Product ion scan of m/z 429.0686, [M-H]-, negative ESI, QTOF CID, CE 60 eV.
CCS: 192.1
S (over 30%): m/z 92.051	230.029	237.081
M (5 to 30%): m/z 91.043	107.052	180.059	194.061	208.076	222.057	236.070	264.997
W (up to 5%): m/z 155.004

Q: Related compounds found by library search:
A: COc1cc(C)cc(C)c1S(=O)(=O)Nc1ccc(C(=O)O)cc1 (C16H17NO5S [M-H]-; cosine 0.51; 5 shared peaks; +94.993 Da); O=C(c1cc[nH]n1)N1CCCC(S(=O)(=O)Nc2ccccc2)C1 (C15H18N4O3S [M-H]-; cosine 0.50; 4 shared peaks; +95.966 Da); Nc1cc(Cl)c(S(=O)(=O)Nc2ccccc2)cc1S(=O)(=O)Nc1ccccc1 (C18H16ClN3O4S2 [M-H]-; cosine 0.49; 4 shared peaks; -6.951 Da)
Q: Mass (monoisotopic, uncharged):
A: 430.0754
Q: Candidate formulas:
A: C12H21ClFN6O4PS (+0.8 ppm), C21H19ClN2O4S (+1.1 ppm), C13H14F4N4O8 (+2.6 ppm), C13H23ClF3O8P (-2.9 ppm), C11H22ClF2N2O9P (+9.1 ppm); 320 CHNOPSFCl formulas within 10 ppm
Q: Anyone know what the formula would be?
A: C21H19ClN2O4S
Q: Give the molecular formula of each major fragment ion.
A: 230.029 C12H8NO2S-; 92.051 C6H6N-; 91.043 C6H5N-
Q: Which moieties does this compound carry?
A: amide; phenol; aniline nitrogen; sulfonamide; benzene ring; aryl chloride
Q: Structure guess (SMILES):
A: c1ccc(CN(C)C(=O)c2cc(S(=O)(=O)Nc3ccccc3)ccc2Cl)cc1O
